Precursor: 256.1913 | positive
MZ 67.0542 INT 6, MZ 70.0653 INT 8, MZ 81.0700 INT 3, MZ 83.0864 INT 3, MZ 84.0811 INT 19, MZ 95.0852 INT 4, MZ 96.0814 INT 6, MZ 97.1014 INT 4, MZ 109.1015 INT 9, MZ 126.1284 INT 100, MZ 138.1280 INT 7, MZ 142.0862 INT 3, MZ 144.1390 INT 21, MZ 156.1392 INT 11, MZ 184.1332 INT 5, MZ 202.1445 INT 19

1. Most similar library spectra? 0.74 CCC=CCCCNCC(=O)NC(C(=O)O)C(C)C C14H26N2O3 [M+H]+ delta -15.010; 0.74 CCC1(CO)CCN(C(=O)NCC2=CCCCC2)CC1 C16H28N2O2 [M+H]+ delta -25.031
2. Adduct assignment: [M+H]+
3. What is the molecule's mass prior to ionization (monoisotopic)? 255.1834
4. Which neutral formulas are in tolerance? C14H25NO3 (+2.3 ppm), C12H22FN5 (-7.4 ppm), C7H22FN7O2 (+8.3 ppm)
5. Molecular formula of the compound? C14H25NO3
6. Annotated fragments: 202.1445 C10H20NO3+, 156.1392 C9H18NO+, 144.1390 C8H18NO+, 138.1280 C9H16N+, 126.1284 C8H16N+, 109.1015 C8H13+, 84.0811 C5H10N+, 70.0653 C4H8N+
7. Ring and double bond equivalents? 3
8. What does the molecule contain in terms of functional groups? amide, alcohol, pyrrolidine
9. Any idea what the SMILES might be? C(O)C1(C(C)C)CCN(C(=O)COCC2CC2)C1
10. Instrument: Bruker timsTOF Pro 2
11. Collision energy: 40 eV
12. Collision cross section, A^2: 160.8
